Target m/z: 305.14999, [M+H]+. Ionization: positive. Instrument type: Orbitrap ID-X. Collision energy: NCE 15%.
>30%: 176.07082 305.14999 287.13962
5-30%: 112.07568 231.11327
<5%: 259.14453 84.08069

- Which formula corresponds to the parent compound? C16H20N2O4
- Annotation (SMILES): N1(C(=O)c2cccc(NC(=O)CC)c2)CCCC(C(=O)O)C1
